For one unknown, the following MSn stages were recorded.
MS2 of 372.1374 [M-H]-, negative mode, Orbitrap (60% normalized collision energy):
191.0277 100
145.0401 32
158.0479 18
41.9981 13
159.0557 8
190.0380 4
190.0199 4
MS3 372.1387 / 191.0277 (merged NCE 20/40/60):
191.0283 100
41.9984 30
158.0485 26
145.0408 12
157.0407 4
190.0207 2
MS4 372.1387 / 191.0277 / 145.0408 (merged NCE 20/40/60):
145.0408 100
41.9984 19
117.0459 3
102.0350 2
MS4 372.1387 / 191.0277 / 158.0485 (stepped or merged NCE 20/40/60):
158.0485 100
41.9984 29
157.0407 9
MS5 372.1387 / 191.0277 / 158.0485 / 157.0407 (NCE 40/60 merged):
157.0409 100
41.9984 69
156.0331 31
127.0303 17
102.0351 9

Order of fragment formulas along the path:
C19H22N3O3S-, minus C10H15NO2 gives C9H7N2OS-, minus CH2S gives C8H5N2O-
C19H22N3O3S-, minus C10H15NO2 gives C9H7N2OS-, minus HS gives C9H6N2O-, minus H gives C9H5N2O-
- what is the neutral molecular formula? C19H23N3O3S
- Molecular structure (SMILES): O=C(CCSCc1nc(=O)c2ccccc2[nH]1)N1C2CCC1CC(O)C2
